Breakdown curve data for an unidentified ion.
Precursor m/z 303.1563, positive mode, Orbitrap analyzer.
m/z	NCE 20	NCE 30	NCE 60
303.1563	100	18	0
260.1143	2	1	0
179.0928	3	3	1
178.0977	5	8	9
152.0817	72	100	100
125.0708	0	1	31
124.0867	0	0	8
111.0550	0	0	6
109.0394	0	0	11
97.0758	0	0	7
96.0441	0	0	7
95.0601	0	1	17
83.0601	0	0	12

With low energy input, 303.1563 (C14H19N6O2+) is the prominent product ion; with high energy input, 152.0817 (C7H10N3O+) is.
Adduct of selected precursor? [M+H]+
Suggest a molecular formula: C14H18N6O2
Write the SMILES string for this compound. COc1ccnc(N2CCN(c3nccn(C)c3=O)CC2)n1
